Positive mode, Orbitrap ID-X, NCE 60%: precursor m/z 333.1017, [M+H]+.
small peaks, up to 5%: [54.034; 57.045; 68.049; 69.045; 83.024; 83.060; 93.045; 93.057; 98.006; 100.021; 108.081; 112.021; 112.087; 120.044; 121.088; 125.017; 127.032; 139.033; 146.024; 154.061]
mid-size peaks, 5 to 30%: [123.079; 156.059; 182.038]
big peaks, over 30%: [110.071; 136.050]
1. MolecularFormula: C15H16N4O3S
2. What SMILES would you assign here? COC(=O)c1ccc(NC(=O)Nc2c3c(nn2C)CSC3)cc1
